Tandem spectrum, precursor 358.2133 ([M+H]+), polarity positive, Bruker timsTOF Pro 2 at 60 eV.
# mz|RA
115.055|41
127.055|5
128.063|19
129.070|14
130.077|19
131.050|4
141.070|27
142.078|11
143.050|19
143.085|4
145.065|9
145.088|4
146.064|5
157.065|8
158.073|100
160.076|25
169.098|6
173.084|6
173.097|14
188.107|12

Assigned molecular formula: C20H27N3O3
Compound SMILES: COc1ccc2c(c1)C1(CC1)CN(C(=O)NCC1CCN(C)C(=O)C1)C2
